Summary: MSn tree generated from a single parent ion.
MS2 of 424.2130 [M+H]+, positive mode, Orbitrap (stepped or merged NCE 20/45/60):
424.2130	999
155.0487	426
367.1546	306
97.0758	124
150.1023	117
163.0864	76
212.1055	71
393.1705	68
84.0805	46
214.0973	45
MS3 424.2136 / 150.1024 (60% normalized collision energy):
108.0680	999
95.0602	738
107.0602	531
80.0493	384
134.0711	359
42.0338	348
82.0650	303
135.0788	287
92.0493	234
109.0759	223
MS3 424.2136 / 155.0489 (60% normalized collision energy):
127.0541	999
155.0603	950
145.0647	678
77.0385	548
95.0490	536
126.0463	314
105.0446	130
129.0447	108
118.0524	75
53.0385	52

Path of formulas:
C26H26N5O+, minus C18H14N2O gives C8H12N3+
C26H26N5O+, minus C15H19N5 gives C11H7O+
{"formula": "C26H25N5O", "smiles": "CN1CCN(c2ccc(-c3ccc(NC(=O)c4cccc5ccccc45)cc3)nn2)CC1"}
